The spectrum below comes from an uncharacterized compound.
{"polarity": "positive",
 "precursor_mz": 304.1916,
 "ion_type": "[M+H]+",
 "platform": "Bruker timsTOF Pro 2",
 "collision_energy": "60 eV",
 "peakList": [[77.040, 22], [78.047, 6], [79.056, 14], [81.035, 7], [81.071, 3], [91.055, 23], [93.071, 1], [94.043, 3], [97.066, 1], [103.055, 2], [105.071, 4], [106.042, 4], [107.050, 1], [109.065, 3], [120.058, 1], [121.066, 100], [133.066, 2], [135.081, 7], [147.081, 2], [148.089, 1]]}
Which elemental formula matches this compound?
C18H25NO3
What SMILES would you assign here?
COc1ccc(C(C)(C)CNC(=O)C2CC3CCC2O3)cc1
